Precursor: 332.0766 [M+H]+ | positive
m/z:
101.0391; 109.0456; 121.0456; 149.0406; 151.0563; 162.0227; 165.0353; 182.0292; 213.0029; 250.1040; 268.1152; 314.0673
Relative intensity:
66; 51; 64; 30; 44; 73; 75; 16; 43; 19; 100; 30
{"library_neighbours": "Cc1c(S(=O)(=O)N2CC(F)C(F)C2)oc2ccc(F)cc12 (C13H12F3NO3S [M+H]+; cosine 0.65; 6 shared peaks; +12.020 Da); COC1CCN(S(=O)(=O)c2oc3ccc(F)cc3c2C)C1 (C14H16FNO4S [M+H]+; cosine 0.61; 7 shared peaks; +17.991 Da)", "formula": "C14H15F2NO4S", "precursor_ion": "C14H16F2NO4S+", "neutral_losses": "H2O (water) to 314.0673", "smiles": "Cc1c(S(=O)(=O)N2CC(F)CC2CO)oc2ccc(F)cc12", "instrument": "Bruker timsTOF Pro 2", "collision_energy": "stepped 20/40/60 eV", "ccs": "167.3"}
